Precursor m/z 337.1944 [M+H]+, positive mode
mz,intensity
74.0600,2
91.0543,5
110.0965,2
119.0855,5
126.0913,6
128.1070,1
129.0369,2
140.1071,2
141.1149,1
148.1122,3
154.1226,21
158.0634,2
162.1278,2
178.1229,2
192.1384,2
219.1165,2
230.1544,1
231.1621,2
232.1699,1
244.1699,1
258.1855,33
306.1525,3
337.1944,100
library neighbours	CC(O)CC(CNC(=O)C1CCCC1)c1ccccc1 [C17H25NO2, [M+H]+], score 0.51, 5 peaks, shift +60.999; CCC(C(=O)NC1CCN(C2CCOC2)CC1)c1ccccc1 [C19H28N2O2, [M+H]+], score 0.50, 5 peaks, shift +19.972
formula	C18H28N2O2S
diagnostic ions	91.0543 = benzyl/tropylium
smiles	CN=S1(=O)CCC2(CC1)CN(CC(C)c1ccccc1)CCO2
instrument	Orbitrap ID-X
collision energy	NCE 20%
